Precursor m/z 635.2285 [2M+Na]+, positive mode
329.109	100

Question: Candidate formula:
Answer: C13H17F3N2O3
Question: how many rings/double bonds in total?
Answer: 5
Question: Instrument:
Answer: Bruker timsTOF Pro 2
Question: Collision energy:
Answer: 20 eV
Question: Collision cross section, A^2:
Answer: 237.1
